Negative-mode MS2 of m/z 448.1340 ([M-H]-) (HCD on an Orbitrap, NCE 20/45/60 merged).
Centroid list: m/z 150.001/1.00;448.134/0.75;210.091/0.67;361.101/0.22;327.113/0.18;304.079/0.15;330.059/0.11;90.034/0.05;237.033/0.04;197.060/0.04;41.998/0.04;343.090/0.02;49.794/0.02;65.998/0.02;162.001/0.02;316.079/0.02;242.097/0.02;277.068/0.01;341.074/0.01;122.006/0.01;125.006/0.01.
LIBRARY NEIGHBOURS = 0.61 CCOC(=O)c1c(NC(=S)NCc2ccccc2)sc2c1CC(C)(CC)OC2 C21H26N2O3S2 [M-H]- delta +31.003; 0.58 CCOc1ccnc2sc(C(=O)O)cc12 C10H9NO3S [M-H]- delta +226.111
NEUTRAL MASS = 449.1409
CANDIDATE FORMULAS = C24H23N3O4S (+0.8 ppm), C19H21ClF5N5 (+1.6 ppm), C17H25F5NO5P (+5.0 ppm); 121 CHNOPSFCl formulas within 5 ppm
FORMULA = C24H23N3O4S
SMILES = CNC(=O)c1c(NC(=O)c2ccc(-c3ccccc3)cc2)sc2c1CCN(C(=O)OC)C2
